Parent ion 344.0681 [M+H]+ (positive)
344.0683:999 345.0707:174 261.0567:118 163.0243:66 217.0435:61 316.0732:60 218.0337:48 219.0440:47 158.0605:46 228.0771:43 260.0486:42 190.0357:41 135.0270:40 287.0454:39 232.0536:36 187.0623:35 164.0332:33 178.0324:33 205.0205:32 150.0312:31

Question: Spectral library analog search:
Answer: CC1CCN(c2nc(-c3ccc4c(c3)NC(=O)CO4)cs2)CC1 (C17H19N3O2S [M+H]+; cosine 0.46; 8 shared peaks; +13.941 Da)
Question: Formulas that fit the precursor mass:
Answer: C14H12F3N3O2S (+1.7 ppm), C12H15ClN5O3P (+2.1 ppm), C9H15F2N5O3S2 (+7.0 ppm); 100 CHNOPSFCl formulas within 10 ppm
Question: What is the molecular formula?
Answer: C14H12F3N3O2S
Question: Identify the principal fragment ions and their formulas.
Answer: 316.0732 C13H13F3N3OS+, 260.0486 C12H10N3O2S+, 217.0435 C11H9N2OS+
Question: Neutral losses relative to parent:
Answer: CO (carbon monoxide) to 316.0732
Question: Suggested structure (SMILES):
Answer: Cc1sc(NCC(F)(F)F)nc1-c1ccc2c(c1)NC(=O)CO2
Question: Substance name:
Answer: 6-{5-methyl-2-[(2,2,2-trifluoroethyl)amino]-1,3-thiazol-4-yl}-3,4-dihydro-2H-1,4-benzoxazin-3-one
Question: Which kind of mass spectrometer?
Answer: Bruker timsTOF Pro 2
Question: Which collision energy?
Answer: stepped 20/40/60 eV
Question: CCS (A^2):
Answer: 179.3
